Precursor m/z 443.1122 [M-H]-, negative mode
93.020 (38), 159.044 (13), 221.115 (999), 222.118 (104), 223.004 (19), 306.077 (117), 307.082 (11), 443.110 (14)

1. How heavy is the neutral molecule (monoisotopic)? 444.1191
2. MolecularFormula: C17H19F3N6O3S
3. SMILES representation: CC(C)CC(NS(=O)(=O)Cc1cccc(C(F)(F)F)c1)c1nc(-c2nnc[nH]2)no1
4. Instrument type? Bruker timsTOF Pro 2
5. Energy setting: 20 eV
6. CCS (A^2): 211.8
